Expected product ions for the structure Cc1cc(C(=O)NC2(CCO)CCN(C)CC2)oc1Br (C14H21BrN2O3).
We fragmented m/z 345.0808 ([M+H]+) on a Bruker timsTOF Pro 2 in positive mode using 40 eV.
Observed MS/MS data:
intense (30-100%): [314.039 [C13H17BrNO3+] 203.966 [C6H7BrNO2+] 186.940 [C6H4BrO2+] 142.123 [C8H16NO+]]
moderate (5-30%): [345.081 [C14H22BrN2O3+] 188.071 [C11H10NO2+] 124.112 [C8H14N+] 81.070 [C6H9+]]
